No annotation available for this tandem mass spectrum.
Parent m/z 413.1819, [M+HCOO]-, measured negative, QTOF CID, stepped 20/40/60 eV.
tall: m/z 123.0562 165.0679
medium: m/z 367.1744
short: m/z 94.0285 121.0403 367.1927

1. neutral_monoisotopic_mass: 368.1848
2. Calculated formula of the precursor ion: C21H25N4O5-
3. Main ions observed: 367.1744 C20H23N4O3-, 165.0679 C8H9N2O2-, 123.0562 C6H7N2O-, 121.0403 C6H5N2O-, 94.0285 C5H4NO-
4. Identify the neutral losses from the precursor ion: CH2O2 (formic acid from the adduct) to 367.1744
5. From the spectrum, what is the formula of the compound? C20H24N4O3
6. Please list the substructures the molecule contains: amide; tertiary amine; benzene ring; pyridine; pyrrolidine
7. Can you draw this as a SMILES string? CC(=O)NCc1cc(OC2CCN(C(C(N)=O)c3ccccc3)C2)ccn1
